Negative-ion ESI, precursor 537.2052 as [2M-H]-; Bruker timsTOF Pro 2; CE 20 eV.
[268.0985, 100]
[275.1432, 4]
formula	C16H15NO3
fragments	268.0985 C16H14NO3-
rdbe	10
